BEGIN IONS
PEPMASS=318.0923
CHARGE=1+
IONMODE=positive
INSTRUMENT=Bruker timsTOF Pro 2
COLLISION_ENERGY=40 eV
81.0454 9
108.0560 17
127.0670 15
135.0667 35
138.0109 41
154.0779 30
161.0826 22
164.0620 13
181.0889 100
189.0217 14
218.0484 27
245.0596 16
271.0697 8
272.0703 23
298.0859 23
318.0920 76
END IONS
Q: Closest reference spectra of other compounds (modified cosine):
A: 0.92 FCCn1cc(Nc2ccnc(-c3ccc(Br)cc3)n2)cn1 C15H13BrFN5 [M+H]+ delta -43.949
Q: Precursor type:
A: [M+H]+
Q: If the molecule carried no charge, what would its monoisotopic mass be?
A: 317.0844
Q: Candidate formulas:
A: C15H13ClFN5 (+2.1 ppm), C8H15F3N5O3P (-4.5 ppm), C12H11N7O4 (-7.0 ppm), C12H16F5NOS (-7.1 ppm); 61 CHNOPSFCl formulas within 10 ppm
Q: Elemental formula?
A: C15H13ClFN5
Q: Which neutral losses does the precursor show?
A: FH (hydrogen fluoride) to 298.0859
Q: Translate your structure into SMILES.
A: FCCn1cc(Nc2ccnc(-c3cccc(Cl)c3)n2)cn1
